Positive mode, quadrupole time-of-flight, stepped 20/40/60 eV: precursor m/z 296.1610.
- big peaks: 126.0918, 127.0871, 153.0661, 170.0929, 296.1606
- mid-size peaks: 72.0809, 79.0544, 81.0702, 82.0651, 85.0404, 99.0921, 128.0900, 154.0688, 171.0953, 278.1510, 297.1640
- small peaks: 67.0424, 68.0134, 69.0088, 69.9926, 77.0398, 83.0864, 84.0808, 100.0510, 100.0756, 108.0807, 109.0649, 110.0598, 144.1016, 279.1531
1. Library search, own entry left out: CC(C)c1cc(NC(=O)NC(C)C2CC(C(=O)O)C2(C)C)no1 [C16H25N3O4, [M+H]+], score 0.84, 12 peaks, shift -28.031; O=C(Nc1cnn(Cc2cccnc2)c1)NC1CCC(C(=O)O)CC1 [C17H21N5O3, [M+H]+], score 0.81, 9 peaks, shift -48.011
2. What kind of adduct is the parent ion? [M+H]+
3. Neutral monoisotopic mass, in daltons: 295.1532
4. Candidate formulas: C14H21N3O4 (+1.8 ppm), C12H26NO5P (-3.8 ppm), C8H22N7O3P (+5.2 ppm), C15H22FN3S (+6.4 ppm); 19 CHNOPSFCl formulas within 10 ppm
5. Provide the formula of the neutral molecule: C14H21N3O4
6. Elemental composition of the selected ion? C14H22N3O4+
7. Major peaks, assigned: 170.0929 C7H12N3O2+, 153.0661 C7H9N2O2+, 127.0871 C6H11N2O+, 126.0918 C7H12NO+, 81.0702 C6H9+
8. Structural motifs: carboxylic acid, urea
9. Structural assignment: CC(C)c1cc(NC(=O)NC2CCC(C(=O)O)CC2)no1
